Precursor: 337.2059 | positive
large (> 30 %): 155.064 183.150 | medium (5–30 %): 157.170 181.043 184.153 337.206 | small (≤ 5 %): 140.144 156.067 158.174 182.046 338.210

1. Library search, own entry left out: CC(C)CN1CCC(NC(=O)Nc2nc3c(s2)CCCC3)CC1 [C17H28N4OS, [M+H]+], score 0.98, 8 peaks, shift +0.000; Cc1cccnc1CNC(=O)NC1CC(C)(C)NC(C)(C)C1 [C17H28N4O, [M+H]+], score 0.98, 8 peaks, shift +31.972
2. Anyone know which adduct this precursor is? [M+H]+
3. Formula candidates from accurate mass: C17H28N4OS (+0.7 ppm), C15H30FN2O3P (+2.4 ppm), C14H32N4OS2 (-9.3 ppm); 23 CHNOPSFCl formulas within 10 ppm
4. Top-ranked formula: C17H28N4OS
5. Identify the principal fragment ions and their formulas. 183.150 C10H19N2O+, 181.043 C8H9N2OS+, 157.170 C9H21N2+, 155.064 C7H11N2S+
6. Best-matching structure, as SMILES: CCCCN1CCC(NC(=O)Nc2nc3c(s2)CCCC3)CC1
7. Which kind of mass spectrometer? Bruker timsTOF Pro 2
8. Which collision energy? 20 eV
9. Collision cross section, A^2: 186.7
